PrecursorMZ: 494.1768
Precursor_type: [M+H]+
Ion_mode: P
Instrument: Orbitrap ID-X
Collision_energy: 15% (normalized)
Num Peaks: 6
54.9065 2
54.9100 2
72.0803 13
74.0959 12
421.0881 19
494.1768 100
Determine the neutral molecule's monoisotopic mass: 493.1705. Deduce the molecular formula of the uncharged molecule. C23H31N3O5S2. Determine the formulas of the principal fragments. 421.0881 C19H21N2O5S2+; 74.0959 C4H12N+; 72.0803 C4H10N+. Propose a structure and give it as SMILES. CCN(CC)S(=O)(=O)c1ccc(NC(=O)c2cccc(S(=O)(=O)N3CCC(C)CC3)c2)cc1.
